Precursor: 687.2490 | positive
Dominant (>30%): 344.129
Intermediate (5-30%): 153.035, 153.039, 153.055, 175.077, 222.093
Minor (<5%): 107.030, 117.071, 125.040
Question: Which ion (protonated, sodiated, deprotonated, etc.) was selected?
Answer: [2M+H]+
Question: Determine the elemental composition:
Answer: C19H18FNO4
Question: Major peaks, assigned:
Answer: 344.129 C19H19FNO4+
Question: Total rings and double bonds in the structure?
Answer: 11
Question: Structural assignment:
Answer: O=C(c1ccc(CO)c(F)c1)N1CCCC1c1ccc2c(c1)OCO2
Question: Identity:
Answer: {4-[2-(1,3-dioxaindan-5-yl)pyrrolidine-1-carbonyl]-2-fluorophenyl}methanol
Question: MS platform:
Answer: Bruker timsTOF Pro 2
Question: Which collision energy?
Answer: stepped 20/40/60 eV
Question: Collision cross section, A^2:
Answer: 243.9
